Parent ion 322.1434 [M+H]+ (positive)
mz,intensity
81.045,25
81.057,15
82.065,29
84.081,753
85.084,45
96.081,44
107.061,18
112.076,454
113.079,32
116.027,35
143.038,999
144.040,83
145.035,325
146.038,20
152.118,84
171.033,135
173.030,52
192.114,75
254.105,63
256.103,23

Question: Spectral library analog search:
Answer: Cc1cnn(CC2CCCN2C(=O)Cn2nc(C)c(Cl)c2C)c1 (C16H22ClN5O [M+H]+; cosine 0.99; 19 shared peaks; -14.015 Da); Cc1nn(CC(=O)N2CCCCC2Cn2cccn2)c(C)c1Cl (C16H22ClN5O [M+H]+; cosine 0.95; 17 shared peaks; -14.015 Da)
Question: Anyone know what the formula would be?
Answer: C15H20ClN5O
Question: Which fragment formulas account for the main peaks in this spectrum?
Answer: 254.105 C12H17ClN3O+; 192.114 C10H14N3O+; 171.033 C7H8ClN2O+; 152.118 C8H14N3+; 143.038 C6H8ClN2+; 112.076 C6H10NO+; 96.081 C6H10N+; 84.081 C5H10N+
Question: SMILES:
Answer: Cc1nn(CC(=O)N2CCCC2Cn2cccn2)c(C)c1Cl
Question: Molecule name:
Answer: 2-(4-chloro-3,5-dimethyl-1H-pyrazol-1-yl)-1-{2-[(1H-pyrazol-1-yl)methyl]pyrrolidin-1-yl}ethan-1-one
Question: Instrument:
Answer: Bruker timsTOF Pro 2
Question: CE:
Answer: 40 eV
Question: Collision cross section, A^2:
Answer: 167.9
